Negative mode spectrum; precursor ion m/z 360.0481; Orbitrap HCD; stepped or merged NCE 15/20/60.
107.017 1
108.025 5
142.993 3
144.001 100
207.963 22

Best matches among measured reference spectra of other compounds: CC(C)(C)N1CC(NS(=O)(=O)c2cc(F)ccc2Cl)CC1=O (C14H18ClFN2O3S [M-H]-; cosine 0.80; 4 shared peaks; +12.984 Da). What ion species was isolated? [M-H]-. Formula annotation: C15H17ClFNO4S. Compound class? Benzene and substituted derivatives / Sulfanilides. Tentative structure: CCOC(=O)C1=CCCCC1S(=O)(=O)Nc1ccc(F)cc1Cl.
